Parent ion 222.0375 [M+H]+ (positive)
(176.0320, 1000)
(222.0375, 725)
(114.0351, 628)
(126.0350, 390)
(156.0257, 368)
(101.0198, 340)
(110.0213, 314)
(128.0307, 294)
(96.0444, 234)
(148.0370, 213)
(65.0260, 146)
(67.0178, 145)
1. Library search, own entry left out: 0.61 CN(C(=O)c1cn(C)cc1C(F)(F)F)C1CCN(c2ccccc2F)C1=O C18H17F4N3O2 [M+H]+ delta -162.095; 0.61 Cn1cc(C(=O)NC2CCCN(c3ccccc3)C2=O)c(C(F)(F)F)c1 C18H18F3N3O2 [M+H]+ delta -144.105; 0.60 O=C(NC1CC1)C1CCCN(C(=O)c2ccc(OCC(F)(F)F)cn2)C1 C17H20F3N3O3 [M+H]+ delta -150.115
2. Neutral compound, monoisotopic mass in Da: 221.0300
3. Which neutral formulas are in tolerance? C8H6F3NO3 (+1.1 ppm), C14H7NS (+1.4 ppm), C5H11Cl2F2N3 (+1.9 ppm), C5H7F4NO4 (-4.1 ppm), C6H11N3O2S2 (+4.3 ppm); 6 CHNOPSFCl formulas within 5 ppm
4. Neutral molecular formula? C8H6F3NO3
5. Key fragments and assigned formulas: 176.0320 C7H5F3NO+, 156.0257 C7H4F2NO+, 148.0370 C6H5F3N+, 128.0307 C6H4F2N+, 96.0444 C5H6NO+
6. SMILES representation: O=C(O)c1cccn(CC(F)(F)F)c1=O
7. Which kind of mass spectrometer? Orbitrap ID-X
8. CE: NCE 60%
